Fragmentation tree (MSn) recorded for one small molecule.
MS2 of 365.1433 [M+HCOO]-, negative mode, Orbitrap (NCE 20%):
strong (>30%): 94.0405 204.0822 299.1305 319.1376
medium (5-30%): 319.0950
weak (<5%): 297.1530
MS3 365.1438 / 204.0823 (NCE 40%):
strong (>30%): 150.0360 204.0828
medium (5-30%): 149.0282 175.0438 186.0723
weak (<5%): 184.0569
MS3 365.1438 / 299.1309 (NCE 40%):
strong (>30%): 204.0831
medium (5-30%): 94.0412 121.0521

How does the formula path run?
C17H19F2N4O3-, minus CH3FO2 gives C16H16FN4O-
Give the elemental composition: C16H18F2N4O. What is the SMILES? CC(NC(=O)C1(c2ccc(F)cc2F)CCCC1)c1ncn[nH]1.
